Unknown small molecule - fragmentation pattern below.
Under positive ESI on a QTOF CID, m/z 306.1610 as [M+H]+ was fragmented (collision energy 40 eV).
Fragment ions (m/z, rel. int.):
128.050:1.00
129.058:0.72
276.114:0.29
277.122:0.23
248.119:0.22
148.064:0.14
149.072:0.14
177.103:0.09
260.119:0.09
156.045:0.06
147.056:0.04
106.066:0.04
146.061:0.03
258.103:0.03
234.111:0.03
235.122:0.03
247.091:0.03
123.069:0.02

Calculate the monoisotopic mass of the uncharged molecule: 305.1528. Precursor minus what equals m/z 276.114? C2H6. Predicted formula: C19H19N3O. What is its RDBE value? 12. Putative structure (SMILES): CCN(C)c1cccc(NC(=O)c2ccc3ccccc3n2)c1.
